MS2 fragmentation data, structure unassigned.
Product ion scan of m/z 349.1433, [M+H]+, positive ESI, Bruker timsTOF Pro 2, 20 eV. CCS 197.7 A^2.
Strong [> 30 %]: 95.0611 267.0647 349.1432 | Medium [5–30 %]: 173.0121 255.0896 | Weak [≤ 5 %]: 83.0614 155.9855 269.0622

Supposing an [M+H]+ ion, M works out to 349.1433 - 1.0073 = 348.1360 Da.
Mass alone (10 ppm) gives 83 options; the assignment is C17H21ClN4O2, error +2.1 ppm, RDBE 9.
MS2 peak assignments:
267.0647 C11H12ClN4O2+, loss of C6H10
255.0896 C12H16ClN2O2+, loss of C5H6N2
173.0121 C6H6ClN2O2+, loss of C11H16N2
155.9855 C6H3ClNO2+, loss of C11H19N3
95.0611 C5H7N2+, loss of C12H15ClN2O2
Explained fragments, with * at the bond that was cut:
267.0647 *Oc1ncc(C(=O)NCc2nc[nH]c2C)cc1Cl
255.0896 *NC(=O)c1cnc(OC2CCCCC2)c(Cl)c1
173.0121 *NC(=O)c1cnc(O*)c(Cl)c1
155.9855 *Oc1ncc(C(*)=O)cc1Cl
Assigned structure Clc1cc(C(=O)NCc2nc[nH]c2C)cnc1OC1CCCCC1; molecular formula C17H21ClN4O2.
